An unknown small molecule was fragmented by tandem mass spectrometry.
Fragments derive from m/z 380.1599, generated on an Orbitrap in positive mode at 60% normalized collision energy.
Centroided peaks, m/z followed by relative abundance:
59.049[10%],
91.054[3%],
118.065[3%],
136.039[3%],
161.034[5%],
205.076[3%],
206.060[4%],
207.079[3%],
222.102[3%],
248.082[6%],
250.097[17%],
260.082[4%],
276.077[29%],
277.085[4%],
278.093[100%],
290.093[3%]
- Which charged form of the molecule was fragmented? [M+H]+
- How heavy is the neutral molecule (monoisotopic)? 379.1532
- What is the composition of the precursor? C21H22N3O4+
- What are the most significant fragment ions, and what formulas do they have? 278.093 C16H12N3O2+; 276.077 C16H10N3O2+; 250.097 C15H12N3O+
- Predicted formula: C21H21N3O4
- Hydrogen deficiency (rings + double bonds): 13
- Chemotaxonomic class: Benzodiazines
- What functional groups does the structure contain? alcohol, methoxy, aniline nitrogen, benzene ring, pyrimidine, alkyne
- Structure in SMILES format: C#Cc1cccc(Nc2ncnc3cc(OCCOC)c(OCCO)cc23)c1
